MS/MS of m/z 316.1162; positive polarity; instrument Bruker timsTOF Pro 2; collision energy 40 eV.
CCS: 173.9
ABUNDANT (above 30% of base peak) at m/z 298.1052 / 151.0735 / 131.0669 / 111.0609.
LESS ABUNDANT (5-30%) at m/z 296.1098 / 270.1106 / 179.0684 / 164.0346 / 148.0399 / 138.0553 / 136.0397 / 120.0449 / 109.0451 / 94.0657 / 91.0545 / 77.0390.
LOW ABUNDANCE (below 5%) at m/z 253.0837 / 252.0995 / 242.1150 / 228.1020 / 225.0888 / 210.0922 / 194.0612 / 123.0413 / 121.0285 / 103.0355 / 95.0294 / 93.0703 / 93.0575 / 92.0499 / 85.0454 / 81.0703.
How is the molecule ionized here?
[M+H]+
Which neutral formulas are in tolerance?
C10H22FN3O3S2 (+0.8 ppm), C15H16F3NO3 (+2.2 ppm), C10H17ClF3N5O (+4.9 ppm); 50 CHNOPSFCl formulas within 10 ppm
From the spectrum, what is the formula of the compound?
C15H16F3NO3
State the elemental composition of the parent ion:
C15H17F3NO3+
Give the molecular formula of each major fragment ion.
298.1052 C15H15F3NO2+; 151.0735 C7H10F3+; 131.0669 C7H9F2+; 111.0609 C7H8F+; 109.0451 C7H6F+
2D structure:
O=C(O)c1cccc(NC(=O)C2CCCC(C(F)(F)F)C2)c1
Molecule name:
3-[3-(trifluoromethyl)cyclohexaneamido]benzoic acid
